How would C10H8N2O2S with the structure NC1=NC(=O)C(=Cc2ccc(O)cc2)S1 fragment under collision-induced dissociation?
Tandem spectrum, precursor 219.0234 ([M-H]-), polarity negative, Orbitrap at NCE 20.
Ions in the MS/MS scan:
{41.9981, 0.02}|{57.9752, 0.04}|{117.0342, 0.02}|{149.0062, 0.80}|{151.0218, 0.37}|
{176.0170, 0.20}|{177.0010, 0.10}|{219.0225, 1.00}
